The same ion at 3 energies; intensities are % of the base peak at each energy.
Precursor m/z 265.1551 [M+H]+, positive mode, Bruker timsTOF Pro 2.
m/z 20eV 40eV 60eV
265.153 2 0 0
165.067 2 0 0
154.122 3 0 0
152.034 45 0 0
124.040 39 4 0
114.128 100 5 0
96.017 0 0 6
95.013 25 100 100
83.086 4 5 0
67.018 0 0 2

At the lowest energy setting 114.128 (C7H16N+) is the base peak; at the highest, 95.013 (C5H3O2+) is.
FRAGMENTS: 152.034 C7H6NO3+; 124.040 C6H6NO2+; 114.128 C7H16N+; 95.013 C5H3O2+
FORMULA: C14H20N2O3
SMILES: CN(C(=O)CNC(=O)c1ccoc1)C1CCCCC1
